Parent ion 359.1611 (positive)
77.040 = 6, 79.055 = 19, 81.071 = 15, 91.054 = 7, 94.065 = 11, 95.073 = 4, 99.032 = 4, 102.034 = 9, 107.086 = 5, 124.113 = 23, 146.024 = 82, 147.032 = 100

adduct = [M+H]+
candidate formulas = C19H22N2O5 (+2.7 ppm), C12H27N2O8P (+9.3 ppm), C16H24ClFN4O2 (-9.4 ppm); 72 CHNOPSFCl formulas within 10 ppm
formula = C19H22N2O5
precursor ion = C19H23N2O5+
fragments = 147.032 C8H5NO2+; 146.024 C8H4NO2+; 124.113 C8H14N+; 102.034 C7H4N+; 94.065 C6H8N+; 91.054 C7H7+; 81.071 C6H9+; 79.055 C6H7+
groups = carboxylic acid, amide, methoxy, nitrile, benzene ring, pyrrolidine
smiles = COc1cc(C#N)ccc1OCC(=O)N1C(C(=O)O)CC2CCCCC21
instrument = Bruker timsTOF Pro 2
collision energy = 60 eV
ccs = 189.0
